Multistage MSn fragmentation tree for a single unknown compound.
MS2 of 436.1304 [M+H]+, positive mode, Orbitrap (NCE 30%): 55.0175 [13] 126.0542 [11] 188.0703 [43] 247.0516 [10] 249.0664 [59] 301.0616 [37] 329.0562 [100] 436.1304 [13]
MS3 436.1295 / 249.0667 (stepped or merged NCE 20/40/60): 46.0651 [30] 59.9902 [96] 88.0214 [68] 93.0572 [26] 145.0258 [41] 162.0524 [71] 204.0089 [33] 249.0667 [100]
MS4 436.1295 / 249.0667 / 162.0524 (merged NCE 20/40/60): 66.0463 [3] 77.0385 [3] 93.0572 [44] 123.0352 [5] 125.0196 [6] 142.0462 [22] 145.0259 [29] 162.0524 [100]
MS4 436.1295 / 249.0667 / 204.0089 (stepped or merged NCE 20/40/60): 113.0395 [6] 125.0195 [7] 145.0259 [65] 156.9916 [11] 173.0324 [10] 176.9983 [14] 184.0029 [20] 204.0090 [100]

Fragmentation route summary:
C21H21F3N3O2S+, minus C11H9NO2 gives C10H12F3N2S+, minus C2H7N gives C8H5F3NS+
Q: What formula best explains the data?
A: C21H20F3N3O2S
Q: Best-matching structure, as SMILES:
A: c1(N=C2SC(CC(=O)Nc3cccc(C)c3)C(=O)N2CC)cccc(C(F)(F)F)c1
